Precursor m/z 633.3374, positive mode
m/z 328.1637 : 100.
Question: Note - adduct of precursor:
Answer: [2M+Na]+
Question: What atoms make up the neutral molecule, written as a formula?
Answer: C16H23N3O3
Question: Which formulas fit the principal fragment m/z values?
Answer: 328.1637 C16H23N3NaO3+
Question: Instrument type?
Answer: Bruker timsTOF Pro 2
Question: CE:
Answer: stepped 20/40/60 eV
Question: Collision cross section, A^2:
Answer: 247.5
